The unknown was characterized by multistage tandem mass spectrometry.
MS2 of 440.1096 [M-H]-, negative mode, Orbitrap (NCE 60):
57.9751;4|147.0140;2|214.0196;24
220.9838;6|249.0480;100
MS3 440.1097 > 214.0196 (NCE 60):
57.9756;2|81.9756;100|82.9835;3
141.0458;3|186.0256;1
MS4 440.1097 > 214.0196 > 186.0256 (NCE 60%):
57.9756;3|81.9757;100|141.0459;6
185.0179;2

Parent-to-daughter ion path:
C22H22N3O3S2- -(C11H16NO2S)-> C11H6N2OS- -(CO)-> C10H6N2S-
1. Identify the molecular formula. C22H23N3O3S2
2. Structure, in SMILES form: C1CCCCN1C(=O)CSc1nc(-c2ccccc2)[nH]c1S(=O)(=O)c1ccccc1
